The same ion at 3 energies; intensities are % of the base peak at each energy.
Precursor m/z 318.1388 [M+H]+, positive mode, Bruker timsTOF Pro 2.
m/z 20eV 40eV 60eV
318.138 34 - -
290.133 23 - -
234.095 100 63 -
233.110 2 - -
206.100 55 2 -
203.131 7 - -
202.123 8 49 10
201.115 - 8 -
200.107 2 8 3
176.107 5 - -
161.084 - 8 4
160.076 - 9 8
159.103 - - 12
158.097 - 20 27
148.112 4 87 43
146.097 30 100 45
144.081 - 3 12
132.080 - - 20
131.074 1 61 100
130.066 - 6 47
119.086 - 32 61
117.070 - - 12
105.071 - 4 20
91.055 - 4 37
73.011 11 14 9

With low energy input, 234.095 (C13H16NOS+) is the prominent product ion; with high energy input, 131.074 (C9H9N+) is.
Question: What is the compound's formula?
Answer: C15H19N5OS
Question: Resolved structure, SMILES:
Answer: Cc1cc(C)c(N2CCC(Sc3nnnn3C)C2=O)c(C)c1
